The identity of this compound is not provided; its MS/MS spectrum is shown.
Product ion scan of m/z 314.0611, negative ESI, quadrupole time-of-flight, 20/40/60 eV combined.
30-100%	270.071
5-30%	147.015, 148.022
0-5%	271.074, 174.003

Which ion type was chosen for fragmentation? [M-H]-. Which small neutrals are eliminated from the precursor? CO2 (carbon dioxide) to 270.071. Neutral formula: C15H13N3O3S. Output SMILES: c1c(C(=O)O)sc2ccc(NC(=O)c3cnn(CC)c3)cc12.
